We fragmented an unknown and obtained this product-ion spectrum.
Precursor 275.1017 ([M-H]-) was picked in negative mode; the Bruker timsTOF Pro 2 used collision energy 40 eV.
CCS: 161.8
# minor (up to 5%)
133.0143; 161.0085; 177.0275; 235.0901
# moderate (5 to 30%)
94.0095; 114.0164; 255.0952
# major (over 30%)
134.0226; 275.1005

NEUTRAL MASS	276.1086
PRECURSOR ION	C12H14F3N2O2-
FRAGMENTS	255.0952 C12H13F2N2O2-; 134.0226 C5H3F3N-; 133.0143 C5H2F3N-; 114.0164 C5H2F2N-; 94.0095 C5HFN-
NEUTRAL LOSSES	FH (hydrogen fluoride) to 255.0952
FORMULA	C12H15F3N2O2
RDBE	5
GROUPS	amide, trifluoromethyl
SMILES	O=C(NCCC1CCOC1)c1ccc(C(F)(F)F)[nH]1
